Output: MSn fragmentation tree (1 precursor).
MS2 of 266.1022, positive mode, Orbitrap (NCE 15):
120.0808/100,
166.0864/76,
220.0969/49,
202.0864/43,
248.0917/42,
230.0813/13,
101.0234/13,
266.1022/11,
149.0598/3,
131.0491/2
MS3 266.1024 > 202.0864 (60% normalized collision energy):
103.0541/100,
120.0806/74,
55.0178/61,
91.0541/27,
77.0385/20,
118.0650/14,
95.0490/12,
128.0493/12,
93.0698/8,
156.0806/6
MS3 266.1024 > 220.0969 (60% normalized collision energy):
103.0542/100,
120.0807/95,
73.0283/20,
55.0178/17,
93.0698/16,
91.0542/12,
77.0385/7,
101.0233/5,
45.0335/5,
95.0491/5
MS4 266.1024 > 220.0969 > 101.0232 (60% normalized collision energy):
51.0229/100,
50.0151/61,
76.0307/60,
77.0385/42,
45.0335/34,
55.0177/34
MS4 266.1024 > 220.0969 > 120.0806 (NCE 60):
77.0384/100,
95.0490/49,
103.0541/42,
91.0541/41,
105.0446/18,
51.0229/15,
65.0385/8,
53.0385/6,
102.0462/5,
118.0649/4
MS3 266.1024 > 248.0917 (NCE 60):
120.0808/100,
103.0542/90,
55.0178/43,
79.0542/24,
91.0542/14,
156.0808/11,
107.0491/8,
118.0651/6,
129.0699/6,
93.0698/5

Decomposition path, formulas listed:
C13H16NO5+ -(CH4O3)-> C12H12NO2+
C13H16NO5+ -(CH2O2)-> C12H14NO3+ -(C8H9N)-> C4H5O3+
C13H16NO5+ -(CH2O2)-> C12H14NO3+ -(C4H4O3)-> C8H10N+
C13H16NO5+ -(H2O)-> C13H14NO4+
State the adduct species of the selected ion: [M+H]+. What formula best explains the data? C13H15NO5. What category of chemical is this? Carboxylic acids and derivatives / Amino acids, peptides, and analogues. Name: Succinic acid L-phenylalanine. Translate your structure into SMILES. C(=O)(O)C(Cc1ccccc1)NC(=O)CCC(=O)O.
